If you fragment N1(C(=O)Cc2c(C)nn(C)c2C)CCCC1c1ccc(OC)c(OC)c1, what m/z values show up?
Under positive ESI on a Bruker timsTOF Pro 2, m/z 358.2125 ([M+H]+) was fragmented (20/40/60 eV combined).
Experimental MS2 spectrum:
- 358.2136: 1000 C20H28N3O3+
- 191.1073: 69 C12H15O2+
- 160.0888: 71 C9H10N3+
- 159.0808: 25 C11H11O+
- 151.0864: 149 C8H11N2O+
- 145.0649: 45 C10H9O+
- 123.0921: 991 C7H11N2+
- 117.0700: 34 C9H9+
- 82.0652: 38 C5H8N+
Collision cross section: 187.1
